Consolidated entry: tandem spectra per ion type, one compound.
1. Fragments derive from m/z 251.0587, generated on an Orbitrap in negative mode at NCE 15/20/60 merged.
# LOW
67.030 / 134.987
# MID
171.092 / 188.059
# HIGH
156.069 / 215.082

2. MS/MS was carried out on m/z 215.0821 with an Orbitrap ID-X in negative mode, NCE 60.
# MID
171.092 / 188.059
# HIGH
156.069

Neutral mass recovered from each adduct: 216.0893 from 251.0587 as [M+Cl]-, 216.0894 from 215.0821 as [M-H]-.
Molecular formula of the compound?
C12H12N2O2
Annotate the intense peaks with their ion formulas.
from the [M-H]- precursor, 188.059 C10H8N2O2-; 171.092 C11H11N2-; 156.069 C10H8N2-
Elucidated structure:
CCc1[nH]c(-c2ccccc2)nc1C(=O)O
Name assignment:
5-ethyl-2-phenyl-1H-imidazole-4-carboxylic acid
